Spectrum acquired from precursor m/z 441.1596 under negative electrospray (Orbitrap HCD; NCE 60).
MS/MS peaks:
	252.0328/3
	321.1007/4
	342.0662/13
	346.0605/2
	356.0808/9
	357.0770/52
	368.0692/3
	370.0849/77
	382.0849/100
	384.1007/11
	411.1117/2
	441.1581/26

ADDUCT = [M-H]-
FORMULA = C25H23ClN6
CLASS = Organoheterocyclic compounds > Benzimidazoles > Phenylbenzimidazoles
SMILES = [nH]1c(-c2ccc3nc(-c4ccc(Cl)cc4)[nH]c3c2)nc2ccc(N3CCN(C)CC3)cc12
